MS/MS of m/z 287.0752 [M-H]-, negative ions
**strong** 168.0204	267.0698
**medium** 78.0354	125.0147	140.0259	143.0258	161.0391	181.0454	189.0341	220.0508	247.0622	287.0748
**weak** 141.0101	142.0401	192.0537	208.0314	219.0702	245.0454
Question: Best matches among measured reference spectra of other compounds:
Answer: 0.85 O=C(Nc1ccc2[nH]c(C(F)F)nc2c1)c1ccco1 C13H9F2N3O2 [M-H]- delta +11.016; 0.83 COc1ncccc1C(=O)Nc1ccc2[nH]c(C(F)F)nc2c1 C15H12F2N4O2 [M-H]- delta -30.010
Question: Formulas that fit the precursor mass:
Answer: C14H10F2N4O (+0.7 ppm), C9H8N10O2 (-2.4 ppm), C11H17ClN4OS (+4.6 ppm), C7H21N4O2PS2 (-6.5 ppm); 46 CHNOPSFCl formulas within 10 ppm
Question: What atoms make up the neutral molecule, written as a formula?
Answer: C14H10F2N4O
Question: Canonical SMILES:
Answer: O=C(Nc1ccc2[nH]c(C(F)F)nc2c1)c1cccnc1
Question: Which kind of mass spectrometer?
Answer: Bruker timsTOF Pro 2
Question: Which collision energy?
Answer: 40 eV
Question: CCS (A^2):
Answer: 161.9
